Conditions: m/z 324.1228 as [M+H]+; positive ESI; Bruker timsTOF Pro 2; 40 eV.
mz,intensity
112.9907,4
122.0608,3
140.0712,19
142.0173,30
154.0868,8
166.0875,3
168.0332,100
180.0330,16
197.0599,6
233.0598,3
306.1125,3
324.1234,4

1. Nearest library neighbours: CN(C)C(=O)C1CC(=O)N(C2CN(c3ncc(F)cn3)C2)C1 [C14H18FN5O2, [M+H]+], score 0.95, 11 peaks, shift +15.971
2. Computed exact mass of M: 323.1149
3. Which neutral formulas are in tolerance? C19H17NO4 (-0.7 ppm), C14H18ClN5O2 (+1.9 ppm), C14H26ClNOS2 (+3.4 ppm); 51 CHNOPSFCl formulas within 10 ppm
4. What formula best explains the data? C14H18ClN5O2
5. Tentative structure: CN(C)C(=O)C1CC(=O)N(C2CN(c3ncc(Cl)cn3)C2)C1
